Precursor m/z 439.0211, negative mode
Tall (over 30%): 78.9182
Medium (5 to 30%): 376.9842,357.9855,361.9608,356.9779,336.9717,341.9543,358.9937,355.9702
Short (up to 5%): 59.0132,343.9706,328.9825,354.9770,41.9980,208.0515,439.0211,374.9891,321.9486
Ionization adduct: [M-H]-. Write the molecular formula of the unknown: C17H15BrF2N4O3. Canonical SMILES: Fc1cc(Br)ccc1Nc1c(C(=O)NOCCO)cc2c(ncn2C)c1F. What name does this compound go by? Binimetinib. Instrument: Orbitrap ID-X. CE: NCE 30%.
